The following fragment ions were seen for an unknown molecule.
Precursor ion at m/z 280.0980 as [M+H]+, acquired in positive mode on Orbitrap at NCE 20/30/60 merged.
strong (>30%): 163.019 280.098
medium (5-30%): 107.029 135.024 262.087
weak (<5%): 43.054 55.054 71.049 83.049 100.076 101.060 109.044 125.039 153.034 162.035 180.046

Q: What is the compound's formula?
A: C14H14FNO4
Q: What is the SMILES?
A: N(C(=O)c1cc(F)cc2ccoc12)C1(CO)CCOC1
